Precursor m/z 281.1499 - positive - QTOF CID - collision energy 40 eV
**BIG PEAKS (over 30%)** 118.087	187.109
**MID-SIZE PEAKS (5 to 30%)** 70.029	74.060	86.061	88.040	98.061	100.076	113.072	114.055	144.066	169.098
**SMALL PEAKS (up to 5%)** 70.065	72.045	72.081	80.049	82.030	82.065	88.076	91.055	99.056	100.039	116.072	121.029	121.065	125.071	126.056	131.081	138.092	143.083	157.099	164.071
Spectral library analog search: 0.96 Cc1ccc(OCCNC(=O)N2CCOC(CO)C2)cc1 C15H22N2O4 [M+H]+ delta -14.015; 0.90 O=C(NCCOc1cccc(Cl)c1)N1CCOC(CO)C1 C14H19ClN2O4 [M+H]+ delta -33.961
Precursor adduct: [M+H]+
From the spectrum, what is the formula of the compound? C14H20N2O4
Fragment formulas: 187.109 C8H15N2O3+; 144.066 C6H10NO3+; 118.087 C5H12NO2+; 113.072 C5H9N2O+; 100.076 C5H10NO+; 88.040 C3H6NO2+; 74.060 C3H8NO+; 70.029 C3H4NO+
RDBE: 6
Groups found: alcohol; urea; benzene ring; morpholine
Which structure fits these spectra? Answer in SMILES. O=C(NCCOc1ccccc1)N1CCOC(CO)C1
